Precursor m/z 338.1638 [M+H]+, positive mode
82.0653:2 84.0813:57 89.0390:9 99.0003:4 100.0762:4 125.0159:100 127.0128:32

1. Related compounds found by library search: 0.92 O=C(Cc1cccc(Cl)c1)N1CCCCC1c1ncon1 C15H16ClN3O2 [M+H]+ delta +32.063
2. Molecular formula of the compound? C17H24ClN3O2
3. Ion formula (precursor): C17H25ClN3O2+
4. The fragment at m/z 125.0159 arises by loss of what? C10H19N3O2
5. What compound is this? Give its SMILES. O=C(NCc1cccc(Cl)c1)N1CCCC1CN1CCOCC1
6. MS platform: Bruker timsTOF Pro 2
7. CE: 60 eV
8. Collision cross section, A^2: 176.7
